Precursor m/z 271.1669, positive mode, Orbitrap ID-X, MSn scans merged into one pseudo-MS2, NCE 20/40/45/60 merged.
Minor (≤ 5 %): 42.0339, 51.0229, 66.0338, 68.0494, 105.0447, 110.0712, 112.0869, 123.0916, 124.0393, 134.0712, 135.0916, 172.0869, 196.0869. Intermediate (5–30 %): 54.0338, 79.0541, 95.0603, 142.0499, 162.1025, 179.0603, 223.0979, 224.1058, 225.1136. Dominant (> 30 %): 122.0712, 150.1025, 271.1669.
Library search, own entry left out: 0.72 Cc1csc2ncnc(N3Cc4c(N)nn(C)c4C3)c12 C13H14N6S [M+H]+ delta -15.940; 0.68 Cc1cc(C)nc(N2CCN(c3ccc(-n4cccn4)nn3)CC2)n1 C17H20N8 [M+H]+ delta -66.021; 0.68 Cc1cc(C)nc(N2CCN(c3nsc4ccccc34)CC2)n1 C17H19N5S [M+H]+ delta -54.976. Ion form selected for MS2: [M+H]+. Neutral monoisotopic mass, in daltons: 270.1593. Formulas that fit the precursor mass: C16H21F3 (+0.3 ppm), C14H18N6 (+1.2 ppm), C10H23FN2O5 (+1.9 ppm), C11H19FN6O (-3.0 ppm); 5 CHNOPSFCl formulas within 5 ppm. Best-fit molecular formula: C14H18N6. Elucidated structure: Cn1nc(N)c2c1CN(c1ncnc3c1CCCC3)C2.
